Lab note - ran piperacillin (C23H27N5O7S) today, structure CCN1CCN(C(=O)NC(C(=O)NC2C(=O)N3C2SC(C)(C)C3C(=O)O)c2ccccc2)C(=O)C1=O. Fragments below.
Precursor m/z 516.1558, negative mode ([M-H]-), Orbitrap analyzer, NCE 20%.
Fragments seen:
<moz>190.0323 233.0378 287.0848 330.0905</moz>
<height>0.02 1.00 0.04 0.40</height>
<ion>"" "" "C15H15N2O2S-" "C16H16N3O3S-"</ion>
